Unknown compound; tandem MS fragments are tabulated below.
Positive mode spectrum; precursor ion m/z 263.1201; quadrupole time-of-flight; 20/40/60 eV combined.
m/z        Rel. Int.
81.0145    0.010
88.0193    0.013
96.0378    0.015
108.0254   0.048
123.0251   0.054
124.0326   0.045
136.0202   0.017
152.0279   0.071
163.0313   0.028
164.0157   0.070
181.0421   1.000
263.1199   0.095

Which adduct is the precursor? [M+H]+. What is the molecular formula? C14H15FN2O2. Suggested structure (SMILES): O=c1c2c(F)ccc(O)c2cnn1C1CCCCC1.
